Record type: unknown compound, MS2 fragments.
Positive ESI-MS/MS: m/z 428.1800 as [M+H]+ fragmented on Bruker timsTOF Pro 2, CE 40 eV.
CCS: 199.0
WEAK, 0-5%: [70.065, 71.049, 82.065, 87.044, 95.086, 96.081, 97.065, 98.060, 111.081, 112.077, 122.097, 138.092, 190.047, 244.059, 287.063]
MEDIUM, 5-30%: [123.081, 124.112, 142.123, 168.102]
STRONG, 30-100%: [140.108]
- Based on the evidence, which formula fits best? C20H24F3N3O4
- Deduced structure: O=C1C(NC(=O)N2CCCC2C2CCCO2)CCN1c1cccc(OC(F)(F)F)c1
